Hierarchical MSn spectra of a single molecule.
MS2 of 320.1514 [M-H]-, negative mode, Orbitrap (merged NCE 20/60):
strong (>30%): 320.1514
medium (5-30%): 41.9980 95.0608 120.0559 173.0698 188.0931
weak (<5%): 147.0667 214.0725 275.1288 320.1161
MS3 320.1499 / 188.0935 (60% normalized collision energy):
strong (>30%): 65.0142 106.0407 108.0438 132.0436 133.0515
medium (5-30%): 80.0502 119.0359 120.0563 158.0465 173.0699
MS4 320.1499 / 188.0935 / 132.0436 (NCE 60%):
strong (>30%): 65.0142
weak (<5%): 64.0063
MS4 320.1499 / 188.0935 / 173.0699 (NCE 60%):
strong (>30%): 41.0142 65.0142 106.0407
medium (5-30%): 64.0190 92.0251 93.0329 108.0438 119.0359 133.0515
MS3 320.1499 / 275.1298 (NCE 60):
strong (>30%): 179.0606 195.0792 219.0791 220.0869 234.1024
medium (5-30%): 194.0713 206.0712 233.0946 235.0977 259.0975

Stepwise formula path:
C18H18N5O-, minus C9H8O gives C9H10N5-, minus CH3 gives C8H7N5-
C18H18N5O-, minus CH3NO gives C17H15N4-
- Give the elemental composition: C18H19N5O
- Tentative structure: Cc1ccc(C)c(C(=O)Nc2cnc(-n3nc(C)cc3C)nc2)c1
